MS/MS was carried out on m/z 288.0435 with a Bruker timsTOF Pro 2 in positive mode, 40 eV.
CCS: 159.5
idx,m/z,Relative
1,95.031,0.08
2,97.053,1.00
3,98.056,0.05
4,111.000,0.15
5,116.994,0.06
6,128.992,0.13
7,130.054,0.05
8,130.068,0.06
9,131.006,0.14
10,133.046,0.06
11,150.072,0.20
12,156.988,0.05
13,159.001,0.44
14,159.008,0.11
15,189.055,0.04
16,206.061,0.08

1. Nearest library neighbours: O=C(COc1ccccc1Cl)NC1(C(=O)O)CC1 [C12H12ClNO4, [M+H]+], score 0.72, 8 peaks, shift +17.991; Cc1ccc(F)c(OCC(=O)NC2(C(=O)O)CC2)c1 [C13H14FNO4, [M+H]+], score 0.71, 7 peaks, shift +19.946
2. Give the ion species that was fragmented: [M+H]+
3. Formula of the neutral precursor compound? C12H11ClFNO4
4. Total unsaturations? 7
5. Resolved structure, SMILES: C1(NC(=O)COc2ccc(F)cc2Cl)(C(=O)O)CC1
